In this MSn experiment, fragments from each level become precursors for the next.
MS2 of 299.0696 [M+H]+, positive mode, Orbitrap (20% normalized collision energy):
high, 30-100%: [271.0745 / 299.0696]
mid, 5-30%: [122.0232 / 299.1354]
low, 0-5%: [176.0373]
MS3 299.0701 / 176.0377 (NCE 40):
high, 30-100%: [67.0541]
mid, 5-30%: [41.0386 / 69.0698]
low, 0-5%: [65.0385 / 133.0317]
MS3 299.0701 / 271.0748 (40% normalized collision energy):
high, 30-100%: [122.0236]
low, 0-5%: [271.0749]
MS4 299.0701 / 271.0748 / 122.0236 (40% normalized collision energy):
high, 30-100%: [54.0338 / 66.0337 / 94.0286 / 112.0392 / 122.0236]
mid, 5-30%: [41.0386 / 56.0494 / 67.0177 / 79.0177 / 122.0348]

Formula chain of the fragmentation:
C12H15N2O5S+, minus C6H5NO2 gives C6H10NO3S+
C12H15N2O5S+, minus CO gives C11H15N2O4S+, minus C5H11NO2S gives C6H4NO2+
Formula: C12H14N2O5S
Smiles: O=C(NC1CCCS(=O)(=O)C1)c1ccc(C(=O)O)nc1
